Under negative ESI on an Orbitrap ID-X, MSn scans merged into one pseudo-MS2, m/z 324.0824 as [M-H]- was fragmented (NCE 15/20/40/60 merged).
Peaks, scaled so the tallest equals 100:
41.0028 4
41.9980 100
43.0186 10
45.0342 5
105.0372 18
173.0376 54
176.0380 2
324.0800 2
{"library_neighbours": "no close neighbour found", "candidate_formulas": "C14H16FN3O3S (+0.1 ppm), C12H18F3N3S2 (+0.8 ppm), C10H15N9S2 (+1.5 ppm), C11H14F3N3O5 (+3.4 ppm); 34 CHNOPSFCl formulas within 5 ppm", "formula": "C14H16FN3O3S", "fragments": "45.0342 C2H5O-; 43.0186 C2H3O-; 41.9980 CNO-", "diagnostic_ions": "41.9980 = cyanate", "rdbe": "8", "groups": "amide; thioether; benzene ring; aryl fluoride", "smiles": "CCOCCSc1nnc(CNC(=O)c2ccc(F)cc2)o1"}
